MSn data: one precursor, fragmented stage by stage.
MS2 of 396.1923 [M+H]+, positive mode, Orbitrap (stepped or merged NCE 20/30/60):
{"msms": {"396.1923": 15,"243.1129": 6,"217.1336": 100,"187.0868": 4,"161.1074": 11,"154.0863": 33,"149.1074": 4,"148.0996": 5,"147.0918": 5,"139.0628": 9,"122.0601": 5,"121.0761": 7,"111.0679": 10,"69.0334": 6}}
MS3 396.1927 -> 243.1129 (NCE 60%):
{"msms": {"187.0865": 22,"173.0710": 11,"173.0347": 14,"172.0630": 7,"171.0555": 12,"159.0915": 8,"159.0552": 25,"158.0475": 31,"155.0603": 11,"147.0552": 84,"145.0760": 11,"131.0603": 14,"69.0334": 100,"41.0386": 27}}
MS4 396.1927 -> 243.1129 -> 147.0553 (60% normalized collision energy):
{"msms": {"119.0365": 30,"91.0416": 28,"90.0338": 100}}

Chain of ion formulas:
C22H26N3O4+ -(C8H11NO2)-> C14H15N2O2+ -(C6H8O)-> C8H7N2O+
1. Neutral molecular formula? C22H25N3O4
2. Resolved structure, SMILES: COc1cc(NC(=O)Nc2ccc3c(c2)CCCN3C(=O)C2CC2)cc(OC)c1
